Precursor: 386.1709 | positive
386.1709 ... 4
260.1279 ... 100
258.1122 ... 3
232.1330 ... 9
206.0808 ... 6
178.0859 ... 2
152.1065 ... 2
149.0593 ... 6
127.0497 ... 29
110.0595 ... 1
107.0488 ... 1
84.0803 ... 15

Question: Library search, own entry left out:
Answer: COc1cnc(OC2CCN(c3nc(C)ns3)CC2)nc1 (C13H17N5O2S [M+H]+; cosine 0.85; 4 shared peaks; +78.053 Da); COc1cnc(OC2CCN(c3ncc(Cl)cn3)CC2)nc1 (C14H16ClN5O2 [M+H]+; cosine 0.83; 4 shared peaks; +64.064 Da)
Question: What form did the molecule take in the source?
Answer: [M+H]+
Question: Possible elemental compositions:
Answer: C20H23N3O5 (-0.4 ppm), C10H21F2N9O5 (+0.7 ppm), C23H28ClNS (+1.4 ppm), C26H21F2N (-1.5 ppm); 40 CHNOPSFCl formulas within 5 ppm
Question: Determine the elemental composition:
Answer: C20H23N3O5
Question: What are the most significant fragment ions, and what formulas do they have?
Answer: 260.1279 C15H18NO3+, 127.0497 C5H7N2O2+, 84.0803 C5H10N+
Question: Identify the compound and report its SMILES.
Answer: c1cccc2c1OC(C(=O)N1CCC(Oc3ncc(OC)cn3)CC1)C(C)O2
Question: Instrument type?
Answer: Orbitrap ID-X
Question: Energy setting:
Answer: NCE 20
